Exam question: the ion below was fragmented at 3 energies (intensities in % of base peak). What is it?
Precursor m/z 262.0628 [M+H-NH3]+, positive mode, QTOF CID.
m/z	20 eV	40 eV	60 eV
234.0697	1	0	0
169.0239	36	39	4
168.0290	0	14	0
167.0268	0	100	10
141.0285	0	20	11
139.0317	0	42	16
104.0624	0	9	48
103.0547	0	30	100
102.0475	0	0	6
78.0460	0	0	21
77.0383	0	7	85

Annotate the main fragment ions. 167.0268 C9H8ClO+; 139.0317 C8H8Cl+; 104.0624 C8H8+; 103.0547 C8H7+; 77.0383 C6H5+. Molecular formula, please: C14H15ClN2O2. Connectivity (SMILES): C#CCC(NC(=O)c1cc(C)c(C)cc1Cl)C(N)=O.
